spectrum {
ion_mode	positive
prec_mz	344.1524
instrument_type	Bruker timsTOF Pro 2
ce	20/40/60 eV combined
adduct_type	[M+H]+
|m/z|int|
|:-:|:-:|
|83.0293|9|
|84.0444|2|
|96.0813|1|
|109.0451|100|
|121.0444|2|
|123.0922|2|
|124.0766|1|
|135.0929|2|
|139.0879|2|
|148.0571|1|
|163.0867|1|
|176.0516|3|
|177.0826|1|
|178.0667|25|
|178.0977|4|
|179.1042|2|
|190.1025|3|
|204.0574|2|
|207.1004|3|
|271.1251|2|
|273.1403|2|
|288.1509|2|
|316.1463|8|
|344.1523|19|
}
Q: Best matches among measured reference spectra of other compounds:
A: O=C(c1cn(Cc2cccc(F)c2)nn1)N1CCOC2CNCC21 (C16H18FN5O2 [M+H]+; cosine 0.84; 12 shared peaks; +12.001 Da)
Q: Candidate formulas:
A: C17H18FN5O2 (+2.0 ppm), C14H24F3NO3S (+6.5 ppm), C12H16F3N9 (-8.6 ppm); 51 CHNOPSFCl formulas within 10 ppm
Q: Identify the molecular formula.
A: C17H18FN5O2
Q: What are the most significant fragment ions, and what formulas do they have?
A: 109.0451 C7H6F+
Q: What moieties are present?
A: amide, lactam, benzene ring, piperidine, aryl fluoride
Q: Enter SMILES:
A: O=C1NCC2C1CCCN2C(=O)c1cn(Cc2cccc(F)c2)nn1
